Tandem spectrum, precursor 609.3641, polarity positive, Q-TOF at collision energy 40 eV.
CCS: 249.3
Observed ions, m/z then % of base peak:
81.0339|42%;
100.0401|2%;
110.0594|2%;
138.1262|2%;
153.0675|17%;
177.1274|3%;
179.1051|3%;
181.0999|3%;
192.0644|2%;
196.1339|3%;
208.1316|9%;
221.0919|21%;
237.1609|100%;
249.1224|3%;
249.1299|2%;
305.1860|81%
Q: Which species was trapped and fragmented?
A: [2M+H]+
Q: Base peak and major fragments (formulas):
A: 305.1860 C17H25N2O3+; 237.1609 C13H21N2O2+; 81.0339 C5H5O+
Q: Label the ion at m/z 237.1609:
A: C13H21N2O2+
Q: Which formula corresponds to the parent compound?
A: C17H24N2O3
Q: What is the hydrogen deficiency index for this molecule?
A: 7
Q: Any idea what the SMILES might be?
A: CC1(C)CN(C(=O)C2CC(=O)N(Cc3ccco3)C2)C1(C)C
